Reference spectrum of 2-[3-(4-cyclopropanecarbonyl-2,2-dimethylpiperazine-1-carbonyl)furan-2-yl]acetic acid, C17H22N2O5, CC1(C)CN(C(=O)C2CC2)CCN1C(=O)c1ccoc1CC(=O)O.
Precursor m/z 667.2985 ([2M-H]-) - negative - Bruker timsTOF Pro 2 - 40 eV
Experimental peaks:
110.062   6, 150.056   8, 221.130   3, 289.157   100
CCS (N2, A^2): 246.7
